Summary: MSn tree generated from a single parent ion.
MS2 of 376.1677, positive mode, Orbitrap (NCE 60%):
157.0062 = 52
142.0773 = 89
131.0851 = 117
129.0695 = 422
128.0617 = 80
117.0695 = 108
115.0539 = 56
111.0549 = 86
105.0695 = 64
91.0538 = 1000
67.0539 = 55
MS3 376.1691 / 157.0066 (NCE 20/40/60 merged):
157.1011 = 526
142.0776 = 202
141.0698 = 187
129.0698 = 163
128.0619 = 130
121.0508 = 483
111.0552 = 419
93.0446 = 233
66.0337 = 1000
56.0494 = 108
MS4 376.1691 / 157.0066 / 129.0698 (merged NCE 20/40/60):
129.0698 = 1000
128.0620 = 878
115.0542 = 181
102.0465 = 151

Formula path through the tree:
C19H26N3O3S+, minus C14H21NO gives C5H5N2O2S+
1. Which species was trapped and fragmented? [M+H]+
2. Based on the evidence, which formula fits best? C19H25N3O3S
3. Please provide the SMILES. CN(C)S(=O)(=O)c1ccc(NCC2(c3ccccc3)CCOCC2)nc1
